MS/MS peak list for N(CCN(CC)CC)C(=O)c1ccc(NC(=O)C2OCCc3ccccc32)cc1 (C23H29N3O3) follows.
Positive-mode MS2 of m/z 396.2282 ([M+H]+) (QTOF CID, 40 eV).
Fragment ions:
100.1124  35 (C6H14N+) | 105.0706  27 (C8H9+) | 133.0654  999 (C9H9O+) | 163.0871  264 (C9H11N2O+) | 164.0827  55 | 280.0974  87 (C17H14NO3+) | 293.1289  24 (C18H17N2O2+) | 295.1447  177 (C18H19N2O2+) | 323.1398  978 (C19H19N2O3+)
CCS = 212.2
